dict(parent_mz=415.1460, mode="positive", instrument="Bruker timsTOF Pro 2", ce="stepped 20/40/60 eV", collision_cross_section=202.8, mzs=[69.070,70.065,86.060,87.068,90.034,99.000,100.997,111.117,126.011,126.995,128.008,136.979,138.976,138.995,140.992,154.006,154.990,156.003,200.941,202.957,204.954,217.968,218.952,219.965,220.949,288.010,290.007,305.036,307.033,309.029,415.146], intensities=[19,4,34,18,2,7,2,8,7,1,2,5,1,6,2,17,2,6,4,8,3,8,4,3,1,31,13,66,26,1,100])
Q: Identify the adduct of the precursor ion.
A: [M+H]+
Q: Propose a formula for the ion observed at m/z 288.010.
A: C11H11ClNO4S+
Q: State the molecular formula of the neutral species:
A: C19H27ClN2O4S
Q: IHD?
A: 7
Q: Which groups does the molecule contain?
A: amide; sulfonamide; benzene ring; morpholine; aryl chloride; long alkyl chain
Q: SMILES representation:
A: O=C(NC1CCCCCCC1)c1cc(S(=O)(=O)N2CCOCC2)ccc1Cl
Q: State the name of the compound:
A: 2-chloro-N-cyclooctyl-5-(morpholine-4-sulfonyl)benzamide
